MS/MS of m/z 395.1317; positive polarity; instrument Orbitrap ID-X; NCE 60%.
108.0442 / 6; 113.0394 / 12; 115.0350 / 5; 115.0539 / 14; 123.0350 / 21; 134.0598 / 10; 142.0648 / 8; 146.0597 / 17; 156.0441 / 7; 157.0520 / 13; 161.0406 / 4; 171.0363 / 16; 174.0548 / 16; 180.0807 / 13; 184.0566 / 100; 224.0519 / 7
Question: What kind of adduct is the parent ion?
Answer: [M+H]+
Question: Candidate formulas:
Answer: C21H16F2N4O2 (+0.7 ppm), C11H14F4N10O2 (+1.8 ppm), C13H28FO8PS (+4.5 ppm); 85 CHNOPSFCl formulas within 5 ppm
Question: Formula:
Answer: C21H16F2N4O2
Question: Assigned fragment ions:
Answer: 142.0648 C10H8N+, 115.0350 C6H5F2+
Question: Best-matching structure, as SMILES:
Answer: Cc1c(C(=O)Nc2cccc3ccccc23)nnn1-c1ccc(OC(F)F)cc1
